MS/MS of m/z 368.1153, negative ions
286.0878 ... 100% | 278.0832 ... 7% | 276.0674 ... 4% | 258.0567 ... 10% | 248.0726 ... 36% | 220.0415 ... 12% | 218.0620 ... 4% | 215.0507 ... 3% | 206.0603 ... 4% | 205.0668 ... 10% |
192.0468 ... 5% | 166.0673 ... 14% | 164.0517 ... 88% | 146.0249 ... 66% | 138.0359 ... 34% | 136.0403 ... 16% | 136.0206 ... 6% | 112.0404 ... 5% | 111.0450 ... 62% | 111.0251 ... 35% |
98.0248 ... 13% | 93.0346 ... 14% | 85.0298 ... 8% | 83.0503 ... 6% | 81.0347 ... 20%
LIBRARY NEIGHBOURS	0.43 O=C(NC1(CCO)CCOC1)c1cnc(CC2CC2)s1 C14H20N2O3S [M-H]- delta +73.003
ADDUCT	[M+HCOO]-
CANDIDATE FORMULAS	C16H18FNO5 (+0.6 ppm), C10H19FN5O4P (+3.8 ppm), C9H15F2N7O4 (+5.4 ppm), C10H16F3N7S (+9.6 ppm); 50 CHNOPSFCl formulas within 10 ppm
FORMULA	C16H18FNO5
PRECURSOR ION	C17H19FNO7-
FRAGMENTS	286.0878 C16H13FNO3-, 164.0517 C9H7FNO-, 146.0249 C8H4NO2-
SMILES	O=C(NC1CCOc2c(F)cccc21)C1=CC(O)C(O)C(O)C1
INSTRUMENT	Bruker timsTOF Pro 2
COLLISION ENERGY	40 eV
CCS	181.8
